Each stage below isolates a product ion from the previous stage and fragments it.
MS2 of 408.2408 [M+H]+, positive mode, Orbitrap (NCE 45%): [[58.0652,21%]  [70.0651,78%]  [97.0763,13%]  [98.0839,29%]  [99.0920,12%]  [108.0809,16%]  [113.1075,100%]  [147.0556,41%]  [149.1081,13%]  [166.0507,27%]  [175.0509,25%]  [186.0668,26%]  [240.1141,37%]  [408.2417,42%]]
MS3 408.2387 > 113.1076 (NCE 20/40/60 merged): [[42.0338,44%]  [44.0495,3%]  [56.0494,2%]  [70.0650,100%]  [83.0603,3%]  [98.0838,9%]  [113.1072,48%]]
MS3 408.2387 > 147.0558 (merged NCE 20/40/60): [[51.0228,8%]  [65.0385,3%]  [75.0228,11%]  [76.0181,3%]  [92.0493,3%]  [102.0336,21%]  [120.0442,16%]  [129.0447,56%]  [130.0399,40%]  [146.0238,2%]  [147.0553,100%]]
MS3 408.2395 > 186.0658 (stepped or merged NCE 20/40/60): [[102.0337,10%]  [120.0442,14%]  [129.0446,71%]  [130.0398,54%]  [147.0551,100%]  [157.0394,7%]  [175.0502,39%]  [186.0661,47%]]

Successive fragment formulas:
C23H30N5O2+ -(C17H17N3O2)-> C6H13N2+
C23H30N5O2+ -(C13H22N2O)-> C10H8N3O+
Question: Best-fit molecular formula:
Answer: C23H29N5O2
Question: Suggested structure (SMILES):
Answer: CN1CCN(CC#CCOC2CCN(C(=O)c3cnc4ccccc4n3)CC2)CC1
